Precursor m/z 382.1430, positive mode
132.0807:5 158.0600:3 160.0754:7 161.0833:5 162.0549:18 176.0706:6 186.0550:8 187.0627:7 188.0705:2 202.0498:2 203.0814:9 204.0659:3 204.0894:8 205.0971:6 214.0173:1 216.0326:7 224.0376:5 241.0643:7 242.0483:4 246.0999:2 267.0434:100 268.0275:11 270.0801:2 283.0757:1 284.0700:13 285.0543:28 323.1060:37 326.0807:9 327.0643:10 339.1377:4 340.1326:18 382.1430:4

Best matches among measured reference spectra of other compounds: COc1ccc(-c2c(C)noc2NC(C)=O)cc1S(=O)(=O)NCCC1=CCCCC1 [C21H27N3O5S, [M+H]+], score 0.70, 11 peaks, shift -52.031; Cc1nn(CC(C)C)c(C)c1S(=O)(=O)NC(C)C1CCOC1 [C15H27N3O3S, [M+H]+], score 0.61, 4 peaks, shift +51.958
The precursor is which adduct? [M+H]+
Monoisotopic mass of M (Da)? 381.1358
Candidate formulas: C20H20ClN5O (+0.2 ppm), C17H23N3O5S (-0.3 ppm), C19H20N5O2P (+0.7 ppm), C9H25ClFN7O4S (-1.1 ppm), C13H27F3NO4PS (+1.8 ppm); 57 CHNOPSFCl formulas within 5 ppm
Empirical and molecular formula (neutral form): C17H23N3O5S
Label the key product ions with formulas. 340.1326 C15H22N3O4S+, 323.1060 C15H19N2O4S+, 267.0434 C11H11N2O4S+
What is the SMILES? COc1ccc(-c2c(C)noc2NC(C)=O)cc1S(=O)(=O)NC(C)(C)C
Exam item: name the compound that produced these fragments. N-{4-[3-(TERT-BUTYLSULFAMOYL)-4-METHOXYPHENYL]-3-METHYL-1,2-OXAZOL-5-YL}ACETAMIDE
Instrument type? Orbitrap ID-X
Energy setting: 20% (normalized)
